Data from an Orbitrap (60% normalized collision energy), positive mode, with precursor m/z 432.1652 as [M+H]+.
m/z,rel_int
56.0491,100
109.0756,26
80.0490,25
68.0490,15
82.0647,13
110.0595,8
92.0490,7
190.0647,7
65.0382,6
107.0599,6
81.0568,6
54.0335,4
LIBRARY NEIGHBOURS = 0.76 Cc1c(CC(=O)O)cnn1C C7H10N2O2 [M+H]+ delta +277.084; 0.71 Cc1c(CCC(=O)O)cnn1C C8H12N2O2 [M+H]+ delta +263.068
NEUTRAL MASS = 431.1594
CANDIDATE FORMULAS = C16H26FN7O2S2 (+1.3 ppm), C15H25N7O6S (-1.8 ppm), C12H22F4N9O2P (+2.1 ppm), C23H21N5O4 (-3.3 ppm), C13H25ClF3N9S (-3.5 ppm); 84 CHNOPSFCl formulas within 5 ppm
FORMULA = C23H21N5O4
SMILES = COC(=O)c1cccc(C#Cc2cccc(NC(=O)N3CCn4nnc(CO)c4C3)c2)c1
